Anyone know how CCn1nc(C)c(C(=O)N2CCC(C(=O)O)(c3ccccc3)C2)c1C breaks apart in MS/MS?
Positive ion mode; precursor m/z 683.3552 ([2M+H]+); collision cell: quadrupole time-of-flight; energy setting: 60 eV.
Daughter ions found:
123.056 4 C6H7N2O+
125.108 5 C7H13N2+
129.072 2 C10H9+
151.087 90 C8H11N2O+
157.066 3 C11H9O+
174.092 3 C11H12NO+
190.087 2 C11H12NO2+
200.071 3 C12H10NO2+
218.081 5 C12H12NO3+
296.177 4 C18H22N3O+
342.182 100 C19H24N3O3+
